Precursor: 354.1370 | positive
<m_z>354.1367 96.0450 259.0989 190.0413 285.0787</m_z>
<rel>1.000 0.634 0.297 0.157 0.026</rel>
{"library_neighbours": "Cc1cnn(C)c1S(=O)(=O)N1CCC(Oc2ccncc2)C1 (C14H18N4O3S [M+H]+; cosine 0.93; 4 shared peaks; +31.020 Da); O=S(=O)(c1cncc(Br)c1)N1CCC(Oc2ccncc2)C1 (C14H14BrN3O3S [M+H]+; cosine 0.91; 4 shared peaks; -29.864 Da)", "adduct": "[M+H]+", "neutral_mass": "353.1288", "candidate_formulas": "C12H22Cl2FN7 (-0.2 ppm), C18H16FN5O2 (+2.6 ppm), C14H24FNO6S (-3.2 ppm), C16H24N3O2PS (-8.4 ppm); 70 CHNOPSFCl formulas within 10 ppm", "formula": "C18H16FN5O2", "groups": "amide; benzene ring; pyridine; pyrrolidine; aryl fluoride", "smiles": "O=C(c1cnn(-c2ccc(F)cc2)n1)N1CCC(Oc2cccnc2)C1", "instrument": "Bruker timsTOF Pro 2", "collision_energy": "20 eV", "ccs": "188.6"}
